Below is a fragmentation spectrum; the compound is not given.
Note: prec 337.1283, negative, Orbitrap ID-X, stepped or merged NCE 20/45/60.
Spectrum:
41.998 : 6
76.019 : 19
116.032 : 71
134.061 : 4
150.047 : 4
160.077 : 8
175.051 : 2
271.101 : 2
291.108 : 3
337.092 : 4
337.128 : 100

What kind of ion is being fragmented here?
[M-H]-
Report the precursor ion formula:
C16H16F3N4O-
Interpret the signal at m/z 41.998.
CNO-
Single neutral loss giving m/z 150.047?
C9H11F2NO
Is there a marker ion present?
41.998 = cyanate
What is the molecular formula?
C16H17F3N4O
Known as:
3-methyl-N-{[7-(trifluoromethyl)-5H,6H,7H,8H-[1,2,4]triazolo[4,3-a]pyridin-3-yl]methyl}benzamide
Proposed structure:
Cc1cccc(C(=O)NCc2nnc3n2CCC(C(F)(F)F)C3)c1
